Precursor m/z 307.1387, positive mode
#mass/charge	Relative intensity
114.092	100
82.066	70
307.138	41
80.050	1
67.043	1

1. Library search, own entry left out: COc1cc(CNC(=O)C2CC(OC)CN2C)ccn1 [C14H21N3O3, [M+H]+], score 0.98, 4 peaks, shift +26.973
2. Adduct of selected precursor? [M+H]+
3. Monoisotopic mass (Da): 306.1304
4. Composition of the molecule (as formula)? C12H17F3N4O2
5. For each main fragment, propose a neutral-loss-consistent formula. 114.092 C6H12NO+, 82.066 C5H8N+
6. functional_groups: amide; methoxy; tertiary amine; pyrrolidine; pyrazole; trifluoromethyl
7. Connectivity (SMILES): COC1CC(C(=O)Nc2cnn(CC(F)(F)F)c2)N(C)C1
8. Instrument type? Bruker timsTOF Pro 2
9. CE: 20/40/60 eV combined
